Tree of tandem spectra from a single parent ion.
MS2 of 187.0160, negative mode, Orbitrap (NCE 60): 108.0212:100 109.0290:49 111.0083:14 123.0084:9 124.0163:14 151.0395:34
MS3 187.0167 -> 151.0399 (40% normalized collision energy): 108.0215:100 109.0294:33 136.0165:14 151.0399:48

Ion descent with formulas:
C8H8ClO3- -(ClH)-> C8H7O3-
{"adduct": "[M+Cl]-", "formula": "C8H8O3", "smiles": "CC(=O)c1ccc(O)c(O)c1", "name": "3',4'-Dihydroxyacetophenone", "main_family": "Pinaceae"}
